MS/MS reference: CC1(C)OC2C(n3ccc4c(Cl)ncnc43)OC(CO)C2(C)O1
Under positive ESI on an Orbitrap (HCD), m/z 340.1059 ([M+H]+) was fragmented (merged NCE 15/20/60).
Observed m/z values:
high, over 30%:
154.016 [C6H5ClN3+],282.064 [C12H13ClN3O3+]
mid, 5 to 30%:
55.054 [C4H7+],83.049 [C5H7O+],118.040 [C6H4N3+],129.054 [C6H9O3+],136.050,340.106 [C15H19ClN3O4+]
low, up to 5%:
43.018 [C2H3O+],99.044 [C5H7O2+],111.044 [C6H7O2+]
